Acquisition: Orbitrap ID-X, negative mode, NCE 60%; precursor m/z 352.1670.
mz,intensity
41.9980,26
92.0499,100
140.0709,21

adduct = [M-H]-
formula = C20H23N3O3
smiles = C1C(NC(=O)Nc2ccccc2)CCCC1OC(=O)Nc1ccccc1
